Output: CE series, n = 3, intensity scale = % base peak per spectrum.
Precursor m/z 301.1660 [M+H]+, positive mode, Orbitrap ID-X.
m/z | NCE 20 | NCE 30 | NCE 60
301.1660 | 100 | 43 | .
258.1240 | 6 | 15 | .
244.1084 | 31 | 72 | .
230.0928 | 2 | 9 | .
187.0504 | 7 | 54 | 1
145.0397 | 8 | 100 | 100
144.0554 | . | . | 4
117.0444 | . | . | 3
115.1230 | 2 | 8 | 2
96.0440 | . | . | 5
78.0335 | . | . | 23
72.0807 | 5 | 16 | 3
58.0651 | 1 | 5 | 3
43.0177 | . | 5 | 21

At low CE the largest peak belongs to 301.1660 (C16H21N4O2+); by high CE, 145.0397 (C8H5N2O+) is largest.
Propose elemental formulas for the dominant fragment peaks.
258.1240 C14H16N3O2+, 244.1084 C13H14N3O2+, 187.0504 C10H7N2O2+, 145.0397 C8H5N2O+, 78.0335 C5H4N+, 72.0807 C4H10N+
Which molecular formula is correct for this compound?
C16H20N4O2
Candidate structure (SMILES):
Cc1onc(-c2cccnc2)c1C(=O)N1CCCN(C)CC1
